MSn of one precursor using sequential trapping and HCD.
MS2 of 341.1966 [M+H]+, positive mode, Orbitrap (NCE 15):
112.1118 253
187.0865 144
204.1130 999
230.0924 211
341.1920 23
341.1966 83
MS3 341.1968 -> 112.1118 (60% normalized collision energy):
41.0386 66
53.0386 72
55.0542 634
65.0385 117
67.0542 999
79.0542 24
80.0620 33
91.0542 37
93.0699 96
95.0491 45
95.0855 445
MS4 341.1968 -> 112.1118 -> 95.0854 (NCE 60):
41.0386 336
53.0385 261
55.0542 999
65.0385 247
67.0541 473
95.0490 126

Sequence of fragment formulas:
C19H25N4O2+ -(C12H11N3O2)-> C7H14N+ -(H3N)-> C7H11+
Q: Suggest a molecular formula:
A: C19H24N4O2
Q: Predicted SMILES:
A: CC(Cn1ncc2ccccc2c1=O)NC(=O)NC1CC2CCC1C2
